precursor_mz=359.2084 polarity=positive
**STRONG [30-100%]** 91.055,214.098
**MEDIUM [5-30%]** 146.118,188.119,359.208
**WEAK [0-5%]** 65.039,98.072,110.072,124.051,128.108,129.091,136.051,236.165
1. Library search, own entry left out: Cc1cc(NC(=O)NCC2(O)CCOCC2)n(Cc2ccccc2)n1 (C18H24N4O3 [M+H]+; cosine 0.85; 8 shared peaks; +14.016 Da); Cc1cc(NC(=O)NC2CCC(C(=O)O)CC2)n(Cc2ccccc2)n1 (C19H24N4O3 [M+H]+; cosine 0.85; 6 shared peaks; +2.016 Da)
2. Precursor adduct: [M+H]+
3. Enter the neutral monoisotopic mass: 358.2005
4. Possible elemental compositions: C19H26N4O3 (+1.8 ppm), C18H31ClN2O3 (-3.3 ppm), C16H32F2O4S (+6.1 ppm), C14H24F2N8O (-8.3 ppm); 45 CHNOPSFCl formulas within 10 ppm
5. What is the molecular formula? C19H26N4O3
6. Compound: 3-(1-benzyl-3-methyl-1H-pyrazol-5-yl)-1-{[4-(hydroxymethyl)oxan-4-yl]methyl}urea
7. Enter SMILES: Cc1cc(NC(=O)NCC2(CO)CCOCC2)n(Cc2ccccc2)n1
8. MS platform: Bruker timsTOF Pro 2
9. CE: 20/40/60 eV combined
10. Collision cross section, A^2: 192.9
